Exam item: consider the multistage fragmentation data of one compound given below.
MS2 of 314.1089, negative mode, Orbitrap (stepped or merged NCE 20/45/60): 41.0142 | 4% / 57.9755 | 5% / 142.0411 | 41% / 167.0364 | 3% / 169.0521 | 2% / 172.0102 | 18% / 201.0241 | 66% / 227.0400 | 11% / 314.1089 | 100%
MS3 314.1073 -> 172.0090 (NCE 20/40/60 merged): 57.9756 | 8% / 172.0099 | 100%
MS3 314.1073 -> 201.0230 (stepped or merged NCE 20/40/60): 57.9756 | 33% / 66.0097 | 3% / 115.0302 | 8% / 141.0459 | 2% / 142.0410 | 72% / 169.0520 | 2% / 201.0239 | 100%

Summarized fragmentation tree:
C15H16N5OS- -(C6H11NO)-> C9H5N4S-
{"adduct": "[M-H]-", "formula": "C15H17N5OS", "name": "3-[(2-morpholin-4-ylethyl)thio]-5H-[1,2,4]triazino[5,6-b]indole", "smiles": "c1ccc2c(c1)[nH]c1nc(SCCN3CCOCC3)nnc12"}
